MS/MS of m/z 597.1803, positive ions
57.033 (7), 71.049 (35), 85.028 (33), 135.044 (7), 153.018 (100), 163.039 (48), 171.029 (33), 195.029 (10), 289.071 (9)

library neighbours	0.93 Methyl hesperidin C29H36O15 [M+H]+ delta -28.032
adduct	[M+H]+
formula	C27H32O15
class	Phenylpropanoids and polyketides > Flavonoids
np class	Shikimates and Phenylpropanoids; Flavonoids
name	Neoeriocitrin
smiles	CC1OC(OC2C(Oc3cc(O)c4c(c3)OC(c3ccc(O)c(O)c3)CC4=O)OC(CO)C(O)C2O)C(O)C(O)C1O
reported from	Citrus maxima, Citrus trifoliata, Citrus wilsonii and others
instrument	Orbitrap ID-X
collision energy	NCE 60%
